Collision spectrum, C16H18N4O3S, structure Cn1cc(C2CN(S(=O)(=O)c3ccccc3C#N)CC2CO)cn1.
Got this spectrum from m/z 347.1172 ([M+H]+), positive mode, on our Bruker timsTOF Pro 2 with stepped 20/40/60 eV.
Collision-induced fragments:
mz_array: [80.0496, 94.0655, 95.0609, 102.0344, 109.0772, 121.0766, 130.0406, 133.0763, 135.0925, 139.0872, 147.0924, 148.0913, 153.1030, 162.1029, 163.1104, 165.1033, 165.9963, 195.0235, 329.1067, 347.1178]
intensity_array: [5, 11, 41, 21, 5, 23, 5, 6, 29, 21, 20, 5, 7, 12, 8, 5, 12, 5, 10, 100]
